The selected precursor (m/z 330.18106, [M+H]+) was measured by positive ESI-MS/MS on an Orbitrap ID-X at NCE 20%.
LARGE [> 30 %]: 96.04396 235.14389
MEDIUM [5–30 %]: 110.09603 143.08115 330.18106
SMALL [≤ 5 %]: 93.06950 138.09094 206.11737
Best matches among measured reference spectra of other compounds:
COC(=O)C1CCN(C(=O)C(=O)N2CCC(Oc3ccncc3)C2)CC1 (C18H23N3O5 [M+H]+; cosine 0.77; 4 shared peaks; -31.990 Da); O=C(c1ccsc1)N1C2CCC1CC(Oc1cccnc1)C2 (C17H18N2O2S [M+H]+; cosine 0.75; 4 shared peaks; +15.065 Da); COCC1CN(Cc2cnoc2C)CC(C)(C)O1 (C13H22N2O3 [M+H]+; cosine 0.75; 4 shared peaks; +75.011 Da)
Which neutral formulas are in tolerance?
C18H23N3O3 (-0.5 ppm), C15H27ClF3NO (+1.4 ppm), C11H29ClN5O2P (-2.9 ppm), C18H26ClF2N (+4.9 ppm); 17 CHNOPSFCl formulas within 5 ppm
Top-ranked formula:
C18H23N3O3
Which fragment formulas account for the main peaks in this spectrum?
235.14389 C13H19N2O2+; 143.08115 C6H11N2O2+; 138.09094 C8H12NO+; 110.09603 C7H12N+; 96.04396 C5H6NO+
Which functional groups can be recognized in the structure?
amide; lactam; pyridine; piperidine; pyrrolidine
Translate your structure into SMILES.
O=C1CCC(C(=O)N2C3CCC2CC(Oc2ccccn2)C3)CN1
